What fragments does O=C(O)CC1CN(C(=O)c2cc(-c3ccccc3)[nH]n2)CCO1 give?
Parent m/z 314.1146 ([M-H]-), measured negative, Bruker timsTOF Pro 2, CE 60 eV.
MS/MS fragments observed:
Big peaks: 143.0611 [C9H7N2-]. Mid-size peaks: 134.0354 [C6H4N3O-] 141.0353. Small peaks: 102.0341 103.0383 [C4H7O3-] 115.0543 168.0562 [C10H6N3-] 169.0759 181.0778.
CCS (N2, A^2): 187.5
